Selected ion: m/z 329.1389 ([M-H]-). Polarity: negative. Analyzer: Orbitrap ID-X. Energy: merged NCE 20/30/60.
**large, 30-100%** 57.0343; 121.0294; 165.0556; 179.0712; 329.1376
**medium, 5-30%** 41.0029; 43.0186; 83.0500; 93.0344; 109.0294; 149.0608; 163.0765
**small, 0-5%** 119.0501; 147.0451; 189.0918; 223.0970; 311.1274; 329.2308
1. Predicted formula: C19H22O5
2. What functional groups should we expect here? ketone; phenol; alcohol; benzene ring
3. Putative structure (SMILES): O=C(CCc1ccc(O)cc1)CC(O)CCc1ccc(O)c(O)c1
4. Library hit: (5S)-7-(3,4-dihydroxyphenyl)-5-hydroxy-1-(4-hydroxyphenyl)heptan-3-one
5. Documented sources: Curcuma kwangsiensis, Alnus japonica
